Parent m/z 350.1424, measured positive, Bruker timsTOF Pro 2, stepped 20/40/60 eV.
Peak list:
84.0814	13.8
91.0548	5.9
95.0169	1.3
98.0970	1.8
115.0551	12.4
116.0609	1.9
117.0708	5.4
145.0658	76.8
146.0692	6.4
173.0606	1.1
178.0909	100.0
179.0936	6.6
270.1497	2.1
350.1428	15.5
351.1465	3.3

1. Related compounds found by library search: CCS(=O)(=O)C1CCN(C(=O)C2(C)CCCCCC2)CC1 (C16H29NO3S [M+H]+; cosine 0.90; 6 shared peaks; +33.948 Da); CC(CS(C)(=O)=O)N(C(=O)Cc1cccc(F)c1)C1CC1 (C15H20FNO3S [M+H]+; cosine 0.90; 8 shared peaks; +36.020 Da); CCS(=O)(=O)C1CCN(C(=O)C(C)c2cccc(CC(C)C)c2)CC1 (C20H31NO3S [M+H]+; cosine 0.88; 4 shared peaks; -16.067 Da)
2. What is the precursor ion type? [M+H]+
3. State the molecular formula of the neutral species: C18H23NO4S
4. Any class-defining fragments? 84.0814 = tetrahydropyridinium (piperidine type)
5. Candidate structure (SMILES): Cc1ccc2c(CC(=O)N3CCCCC3CS(C)(=O)=O)coc2c1
